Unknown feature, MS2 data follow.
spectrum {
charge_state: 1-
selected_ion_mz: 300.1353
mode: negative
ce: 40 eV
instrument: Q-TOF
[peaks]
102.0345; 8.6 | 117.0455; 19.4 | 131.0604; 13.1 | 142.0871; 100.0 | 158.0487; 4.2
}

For [M-H]- the neutral molecule weighs 300.1353 + 1.0073 = 301.1426.
30 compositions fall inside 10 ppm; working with C16H19N3O3 (-0.2 ppm; RDBE 9).
Identify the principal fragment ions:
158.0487 C9H6N2O-, loss of C7H12NO2
142.0871 C7H12NO2-, loss of C9H6N2O
131.0604 C8H7N2-, loss of C8H11NO3
117.0455 C7H5N2-, loss of C9H13NO3
102.0345 C7H4N-, loss of C9H14N2O3
Identified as CC1CN(C(=O)Cn2ncc3ccccc32)CCC1C(=O)O (molecular formula C16H19N3O3).
